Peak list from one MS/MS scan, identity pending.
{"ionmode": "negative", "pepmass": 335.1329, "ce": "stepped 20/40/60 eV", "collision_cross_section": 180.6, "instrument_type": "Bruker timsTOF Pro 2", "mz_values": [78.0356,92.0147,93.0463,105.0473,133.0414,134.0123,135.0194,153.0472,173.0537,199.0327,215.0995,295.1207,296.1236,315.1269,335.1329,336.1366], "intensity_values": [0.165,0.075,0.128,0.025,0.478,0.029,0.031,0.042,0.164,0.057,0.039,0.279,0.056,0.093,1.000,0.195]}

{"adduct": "[M-H]-", "neutral_mass": "336.1398", "fragments": "295.1207 C16H15N4O2-; 173.0537 C7H7F2N2O-; 93.0463 C5H5N2-", "formula": "C16H18F2N4O2", "smiles": "CC(c1ccncc1)N(C)C(=O)Nc1cccc(OCC(F)F)n1"}
